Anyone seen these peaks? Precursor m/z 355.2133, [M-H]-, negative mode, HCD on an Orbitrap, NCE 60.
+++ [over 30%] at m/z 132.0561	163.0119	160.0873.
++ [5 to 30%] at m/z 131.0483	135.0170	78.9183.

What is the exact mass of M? 356.2212
Provide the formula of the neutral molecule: C20H28N4O2
Annotate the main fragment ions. 160.0873 C9H10N3-, 132.0561 C7H6N3-, 131.0483 C7H5N3-
Rings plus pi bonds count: 9
